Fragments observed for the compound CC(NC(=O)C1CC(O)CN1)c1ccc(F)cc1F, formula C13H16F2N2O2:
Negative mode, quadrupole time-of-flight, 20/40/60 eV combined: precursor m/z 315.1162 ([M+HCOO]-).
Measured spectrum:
+++, over 30%: 269.1115, 249.1040, 164.0515
++, 5 to 30%: 222.0926, 163.0439, 137.0396, 124.0325, 113.0202, 93.0130
+, up to 5%: 190.0668, 139.0580, 95.0286
Collision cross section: 168.2
